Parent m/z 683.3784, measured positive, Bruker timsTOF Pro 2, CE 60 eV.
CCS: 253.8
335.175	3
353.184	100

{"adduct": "[2M+Na]+", "neutral_mass": "330.1943", "formula": "C19H26N2O3", "fragments": "353.184 C19H26N2NaO3+", "rdbe": "8"}
